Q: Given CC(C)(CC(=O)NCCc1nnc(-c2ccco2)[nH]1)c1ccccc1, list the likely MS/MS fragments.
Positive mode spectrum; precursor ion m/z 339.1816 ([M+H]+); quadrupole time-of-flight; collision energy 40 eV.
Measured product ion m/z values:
large, over 30% | 91.0546,119.0860 [C9H11+],162.0669 [C8H8N3O+],179.0935 [C8H11N4O+]
medium, 5 to 30% | 134.0718 [C7H8N3+],150.0667 [C7H8N3O+]
CCS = 178.2
